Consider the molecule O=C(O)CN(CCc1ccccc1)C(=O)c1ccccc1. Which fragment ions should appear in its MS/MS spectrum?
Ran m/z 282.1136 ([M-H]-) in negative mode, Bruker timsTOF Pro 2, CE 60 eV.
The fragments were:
     Mass rel. int.
===================
   77.039      99.2
   91.055     100.0
  101.037       6.2
  105.034      16.2
  119.051      23.2
  134.062      11.2
  144.044      17.3
Ion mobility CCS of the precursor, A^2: 259.3
